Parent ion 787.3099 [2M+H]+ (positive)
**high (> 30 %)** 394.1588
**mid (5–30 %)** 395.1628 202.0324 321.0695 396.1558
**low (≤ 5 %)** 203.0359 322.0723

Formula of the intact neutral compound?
C22H23N3O2S
Assign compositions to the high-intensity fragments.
321.0695 C18H13N2O2S+; 202.0324 C11H8NOS+
Which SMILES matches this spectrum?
CCN(CC)C(=O)c1ccc(NC(=O)c2ccc(-c3cccs3)nc2C)cc1
Which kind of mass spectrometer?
Bruker timsTOF Pro 2
CE:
60 eV
CCS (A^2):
276.4
